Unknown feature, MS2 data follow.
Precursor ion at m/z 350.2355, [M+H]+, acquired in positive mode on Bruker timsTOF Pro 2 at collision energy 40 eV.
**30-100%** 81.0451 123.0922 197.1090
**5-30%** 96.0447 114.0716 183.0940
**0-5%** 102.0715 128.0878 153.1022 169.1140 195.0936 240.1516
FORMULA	C18H28FN5O
SMILES	Cc1cc(CN2CC(F)CC2CN(C)Cc2nccn2C(C)C)on1
